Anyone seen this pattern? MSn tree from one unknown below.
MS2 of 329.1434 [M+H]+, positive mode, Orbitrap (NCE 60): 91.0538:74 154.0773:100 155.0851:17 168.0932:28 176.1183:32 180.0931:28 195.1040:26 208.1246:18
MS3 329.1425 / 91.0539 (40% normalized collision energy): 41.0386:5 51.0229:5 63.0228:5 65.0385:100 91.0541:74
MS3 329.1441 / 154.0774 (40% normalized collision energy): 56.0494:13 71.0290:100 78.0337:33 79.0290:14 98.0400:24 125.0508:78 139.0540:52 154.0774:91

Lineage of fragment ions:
C14H22FN4O2S+, minus C7H13NO2S gives C7H9FN3+
Q: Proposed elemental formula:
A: C14H21FN4O2S
Q: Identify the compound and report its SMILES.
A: CCc1ncnc(N2CCC(NS(=O)(=O)C3CC3)CC2)c1F
